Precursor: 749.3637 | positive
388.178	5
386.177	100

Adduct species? [2M+Na]+. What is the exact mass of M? 363.1868. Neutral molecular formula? C20H29NO3S. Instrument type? Bruker timsTOF Pro 2. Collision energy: 40 eV. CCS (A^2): 274.4.
